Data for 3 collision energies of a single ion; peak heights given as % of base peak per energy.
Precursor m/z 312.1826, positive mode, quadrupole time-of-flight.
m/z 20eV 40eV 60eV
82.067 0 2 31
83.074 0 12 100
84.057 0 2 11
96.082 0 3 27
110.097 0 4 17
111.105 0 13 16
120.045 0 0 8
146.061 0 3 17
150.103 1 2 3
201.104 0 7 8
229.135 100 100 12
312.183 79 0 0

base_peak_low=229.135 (C14H17N2O+); base_peak_high=83.074 (C5H9N+)
adduct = [M+H]+
fragments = 229.135 C14H17N2O+, 146.061 C9H8NO+, 111.105 C7H13N+, 110.097 C7H12N+, 96.082 C6H10N+, 84.057 C3H6N3+, 83.074 C5H9N+, 82.067 C5H8N+
formula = C17H21N5O
smiles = Cc1nc(C2CCCCN2CCOc2ccccc2C#N)n[nH]1
